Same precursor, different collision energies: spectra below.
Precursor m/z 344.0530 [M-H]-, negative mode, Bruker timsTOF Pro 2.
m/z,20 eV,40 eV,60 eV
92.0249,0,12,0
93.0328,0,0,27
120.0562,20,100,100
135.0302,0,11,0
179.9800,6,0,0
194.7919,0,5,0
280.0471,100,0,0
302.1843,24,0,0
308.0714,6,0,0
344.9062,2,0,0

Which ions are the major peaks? 135.0302 C5H3N4O-; 120.0562 C6H6N3-; 92.0249 C4H2N3-. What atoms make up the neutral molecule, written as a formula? C13H11ClF3N5O. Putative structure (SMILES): C1CCC1(NC(=O)c1ncc(C(F)(F)F)cc1Cl)c1nnc[nH]1.
